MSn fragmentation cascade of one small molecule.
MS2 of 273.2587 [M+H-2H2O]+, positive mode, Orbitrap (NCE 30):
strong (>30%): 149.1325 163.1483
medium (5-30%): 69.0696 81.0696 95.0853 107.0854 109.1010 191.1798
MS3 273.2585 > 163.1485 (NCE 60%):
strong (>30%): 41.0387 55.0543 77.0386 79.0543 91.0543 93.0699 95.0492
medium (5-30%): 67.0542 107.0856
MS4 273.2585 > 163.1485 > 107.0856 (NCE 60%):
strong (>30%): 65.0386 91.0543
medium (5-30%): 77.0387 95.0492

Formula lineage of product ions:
C20H33+ -(C8H14)-> C12H19+ -(C4H8)-> C8H11+
Deduce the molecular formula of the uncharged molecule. C20H36O2. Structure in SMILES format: C=CC(C)(O)CCC1C(C)(O)CCC2C(C)(C)CCCC21C. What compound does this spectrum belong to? Sclareol. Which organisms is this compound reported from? Salvia sclarea, Cistus creticus, Jungermannia infusca, Vitex agnus-castus and others.
